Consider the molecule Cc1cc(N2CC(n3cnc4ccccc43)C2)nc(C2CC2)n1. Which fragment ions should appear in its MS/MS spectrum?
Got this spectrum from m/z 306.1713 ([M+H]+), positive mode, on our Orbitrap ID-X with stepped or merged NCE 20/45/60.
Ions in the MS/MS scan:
[54.0336,82], [68.0491,41], [80.0491,26], [92.0492,26], [133.0757,238], [162.1024,725], [188.1180,144], [306.1713,1000]
